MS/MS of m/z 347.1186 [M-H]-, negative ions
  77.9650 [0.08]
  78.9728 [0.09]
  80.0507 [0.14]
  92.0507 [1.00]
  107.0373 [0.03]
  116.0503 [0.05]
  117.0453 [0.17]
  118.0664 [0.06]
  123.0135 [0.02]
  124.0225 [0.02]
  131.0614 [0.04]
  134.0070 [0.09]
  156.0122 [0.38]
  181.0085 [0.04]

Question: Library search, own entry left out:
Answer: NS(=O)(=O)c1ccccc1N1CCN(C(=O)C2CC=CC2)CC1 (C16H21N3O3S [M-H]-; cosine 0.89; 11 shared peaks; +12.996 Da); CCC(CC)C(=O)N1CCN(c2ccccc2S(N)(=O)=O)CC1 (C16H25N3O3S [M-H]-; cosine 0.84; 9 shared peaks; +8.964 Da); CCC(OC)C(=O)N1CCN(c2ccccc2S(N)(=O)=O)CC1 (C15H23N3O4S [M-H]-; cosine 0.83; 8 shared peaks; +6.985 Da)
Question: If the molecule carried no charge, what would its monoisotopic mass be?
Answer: 348.1256
Question: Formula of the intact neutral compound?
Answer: C16H20N4O3S
Question: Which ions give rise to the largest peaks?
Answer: 156.0122 C6H6NO2S-, 117.0453 C7H5N2-, 92.0507 C6H6N-
Question: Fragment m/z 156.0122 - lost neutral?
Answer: C10H13N3O
Question: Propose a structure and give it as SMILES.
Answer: Cn1cccc1C(=O)N1CCN(c2ccccc2S(N)(=O)=O)CC1
Question: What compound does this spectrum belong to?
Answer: 2-[4-(1-methyl-1H-pyrrole-2-carbonyl)piperazin-1-yl]benzene-1-sulfonamide
Question: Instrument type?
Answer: Bruker timsTOF Pro 2
Question: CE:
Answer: 60 eV
Question: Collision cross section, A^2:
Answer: 182.4
